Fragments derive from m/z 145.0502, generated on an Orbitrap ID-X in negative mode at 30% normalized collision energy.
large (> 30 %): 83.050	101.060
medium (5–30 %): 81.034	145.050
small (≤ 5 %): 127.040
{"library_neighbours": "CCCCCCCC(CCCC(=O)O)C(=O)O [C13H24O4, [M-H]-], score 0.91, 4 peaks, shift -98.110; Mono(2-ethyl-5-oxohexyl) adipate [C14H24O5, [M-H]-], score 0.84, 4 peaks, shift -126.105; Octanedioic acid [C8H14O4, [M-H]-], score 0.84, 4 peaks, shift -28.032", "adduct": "[M-H]-", "formula": "C6H10O4", "class": "Lipids and lipid-like molecules > Fatty Acyls > Fatty acids and conjugates", "smiles": "O=C(O)CCCCC(=O)O", "name": "adipic acid"}
